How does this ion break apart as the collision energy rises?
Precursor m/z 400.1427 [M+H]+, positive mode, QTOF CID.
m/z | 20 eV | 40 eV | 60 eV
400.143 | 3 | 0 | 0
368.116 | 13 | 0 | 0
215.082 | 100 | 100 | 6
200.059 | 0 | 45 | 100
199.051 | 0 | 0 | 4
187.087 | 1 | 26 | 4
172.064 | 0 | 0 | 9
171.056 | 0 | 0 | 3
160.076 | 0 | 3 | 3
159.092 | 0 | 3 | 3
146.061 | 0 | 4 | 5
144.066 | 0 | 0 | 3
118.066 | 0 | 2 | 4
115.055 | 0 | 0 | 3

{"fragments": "368.116 C20H19ClN3O2+, 215.082 C12H11N2O2+, 187.087 C11H11N2O+", "formula": "C21H22ClN3O3", "smiles": "COc1ccccc1-c1nn(C)cc1C(=O)NCC(OC)c1ccccc1Cl"}
